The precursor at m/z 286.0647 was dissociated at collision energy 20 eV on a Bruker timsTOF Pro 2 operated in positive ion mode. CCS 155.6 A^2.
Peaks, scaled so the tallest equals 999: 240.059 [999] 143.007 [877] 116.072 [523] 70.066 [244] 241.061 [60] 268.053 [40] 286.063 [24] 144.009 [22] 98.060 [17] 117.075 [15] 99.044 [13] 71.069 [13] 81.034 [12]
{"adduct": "[M+H]+", "neutral_losses": "H2O (water) to 268.053; CH2O2 (formic acid (or H2O + CO)) to 240.059", "formula": "C13H13ClFNO3", "smiles": "O=C(Cc1c(F)cccc1Cl)NC1(C(=O)O)CCC1"}
